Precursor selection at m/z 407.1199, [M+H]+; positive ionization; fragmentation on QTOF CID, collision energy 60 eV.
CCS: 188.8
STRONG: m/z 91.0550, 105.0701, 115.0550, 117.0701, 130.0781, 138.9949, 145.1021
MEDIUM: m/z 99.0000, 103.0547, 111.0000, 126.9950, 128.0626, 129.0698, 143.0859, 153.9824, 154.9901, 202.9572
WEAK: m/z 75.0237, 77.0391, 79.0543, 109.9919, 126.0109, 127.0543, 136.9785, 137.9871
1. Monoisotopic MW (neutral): 406.1118
2. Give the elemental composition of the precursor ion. C20H24ClN2O3S+
3. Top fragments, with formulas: 145.1021 C11H13+, 138.9949 C7H4ClO+, 117.0701 C9H9+, 105.0701 C8H9+, 91.0550 C7H7+
4. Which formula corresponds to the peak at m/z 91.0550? C7H7+
5. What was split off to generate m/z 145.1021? C9H11ClN2O3S
6. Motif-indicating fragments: 91.0550 = benzyl/tropylium
7. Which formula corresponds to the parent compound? C20H23ClN2O3S
8. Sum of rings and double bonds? 10
9. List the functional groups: amide, sulfonamide, benzene ring, aryl chloride
10. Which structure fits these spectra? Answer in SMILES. C1CCc2ccccc2C1CNC(=O)c1cc(S(=O)(=O)N(C)C)ccc1Cl
11. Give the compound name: 2-chloro-5-(dimethylsulfamoyl)-N-[(1,2,3,4-tetrahydronaphthalen-1-yl)methyl]benzamide
